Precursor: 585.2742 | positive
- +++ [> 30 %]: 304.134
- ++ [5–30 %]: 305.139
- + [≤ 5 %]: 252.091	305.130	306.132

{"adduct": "[2M+Na]+", "formula": "C15H20FNO3", "precursor_ion": "C30H40F2N2NaO6+", "rdbe": "6", "instrument": "Bruker timsTOF Pro 2", "collision_energy": "40 eV"}
